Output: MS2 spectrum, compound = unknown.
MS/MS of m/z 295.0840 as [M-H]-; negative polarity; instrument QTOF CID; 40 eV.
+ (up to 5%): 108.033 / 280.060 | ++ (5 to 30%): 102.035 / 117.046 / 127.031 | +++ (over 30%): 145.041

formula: C15H12N4O3
smiles: COc1ccc(NC(=O)c2n[nH]c(=O)c3ccccc23)cn1
